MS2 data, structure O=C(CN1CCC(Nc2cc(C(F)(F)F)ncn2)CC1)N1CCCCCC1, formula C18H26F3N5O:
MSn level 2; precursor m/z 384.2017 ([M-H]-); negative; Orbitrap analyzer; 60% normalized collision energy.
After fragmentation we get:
high at m/z 162.028 [C5H3F3N3-] 188.043 [C7H5F3N3-] 257.101 [C11H12F3N4-].
mid at m/z 161.032 [C6H4F3N2-] 214.059 [C9H7F3N3-] 228.062 384.201 [C18H25F3N5O-].
low at m/z 82.029 [C4H4NO-].
